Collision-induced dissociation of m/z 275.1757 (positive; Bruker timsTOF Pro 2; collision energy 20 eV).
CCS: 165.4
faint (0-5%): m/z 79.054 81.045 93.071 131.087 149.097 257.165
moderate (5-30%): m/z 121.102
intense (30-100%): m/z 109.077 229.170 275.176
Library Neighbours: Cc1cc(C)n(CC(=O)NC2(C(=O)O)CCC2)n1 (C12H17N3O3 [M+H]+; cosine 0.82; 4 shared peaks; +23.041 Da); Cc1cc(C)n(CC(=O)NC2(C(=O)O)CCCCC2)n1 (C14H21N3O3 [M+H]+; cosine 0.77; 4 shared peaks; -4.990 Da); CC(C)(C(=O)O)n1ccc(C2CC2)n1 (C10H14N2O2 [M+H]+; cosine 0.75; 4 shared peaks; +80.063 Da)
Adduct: [M+H]+
Formula: C16H22N2O2
Smiles: O=C(O)C1(n2cc(C3CC3)cn2)CCCC2(CCC2)C1
Name: 6-(4-cyclopropyl-1H-pyrazol-1-yl)spiro[3.5]nonane-6-carboxylic acid
